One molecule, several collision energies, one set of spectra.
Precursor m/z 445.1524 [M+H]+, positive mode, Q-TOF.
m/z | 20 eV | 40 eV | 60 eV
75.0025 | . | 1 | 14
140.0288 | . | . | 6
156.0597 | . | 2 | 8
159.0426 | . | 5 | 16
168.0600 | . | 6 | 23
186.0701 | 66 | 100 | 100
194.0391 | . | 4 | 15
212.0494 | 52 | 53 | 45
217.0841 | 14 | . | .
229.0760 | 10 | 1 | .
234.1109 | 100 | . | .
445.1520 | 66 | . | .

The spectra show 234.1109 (C11H15F3NO+) as the strongest signal at low energy, with 186.0701 (C7H12N3OS+) taking its place at high energy.
Q: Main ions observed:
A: 234.1109 C11H15F3NO+, 217.0841 C11H12F3O+, 186.0701 C7H12N3OS+, 159.0426 C8H6F3+
Q: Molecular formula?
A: C19H23F3N4O3S
Q: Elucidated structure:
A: COCCC(NC(=O)Nc1nnc(C2CCOCC2)s1)c1cccc(C(F)(F)F)c1
